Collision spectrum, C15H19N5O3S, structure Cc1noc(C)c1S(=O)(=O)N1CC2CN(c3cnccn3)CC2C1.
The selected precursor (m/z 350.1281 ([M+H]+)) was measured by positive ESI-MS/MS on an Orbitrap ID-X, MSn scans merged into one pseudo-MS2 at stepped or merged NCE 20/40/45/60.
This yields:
# Peak m/z	height	label
44.0494	0.09	C2H6N+
52.0181	0.05	C3H2N+
54.0337	0.03	C3H4N+
68.0493	0.03	C4H6N+
82.0649	0.06	C5H8N+
94.0650	0.09	C6H8N+
95.0728	0.04	C6H9N+
108.0554	0.04	C5H6N3+
117.9955	0.07	C3H4NO2S+
122.0711	0.09	C6H8N3+
123.0789	0.03	C6H9N3+
146.0711	0.07	C8H8N3+
147.0790	0.05	C8H9N3+
148.0867	0.04	C8H10N3+
160.0063	0.03	C5H6NO3S+
160.0868	0.14	C9H10N3+
172.0869	0.07	C10H10N3+
173.0948	0.06	C10H11N3+
191.1292	0.04	C10H15N4+
350.1277	1.00	C15H20N5O3S+
